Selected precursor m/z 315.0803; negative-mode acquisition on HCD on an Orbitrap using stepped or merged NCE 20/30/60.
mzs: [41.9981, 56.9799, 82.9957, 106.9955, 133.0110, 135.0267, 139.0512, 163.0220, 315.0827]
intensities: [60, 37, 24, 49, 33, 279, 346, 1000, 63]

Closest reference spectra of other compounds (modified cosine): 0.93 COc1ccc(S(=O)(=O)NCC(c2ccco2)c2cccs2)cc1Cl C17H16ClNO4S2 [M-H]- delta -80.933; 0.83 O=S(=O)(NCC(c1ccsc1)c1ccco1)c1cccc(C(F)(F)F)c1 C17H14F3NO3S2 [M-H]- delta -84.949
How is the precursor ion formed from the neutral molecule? [M-H]-
Elemental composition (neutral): C16H16N2O3S
Label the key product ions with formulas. 163.0220 C9H7OS-; 139.0512 C6H7N2O2-; 135.0267 C8H7S-
Neutral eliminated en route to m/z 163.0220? C7H8N2O2
Substructures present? amide; furan; thiophene
Translate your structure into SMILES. Cc1noc(C)c1C(=O)NCC(c1ccco1)c1cccs1
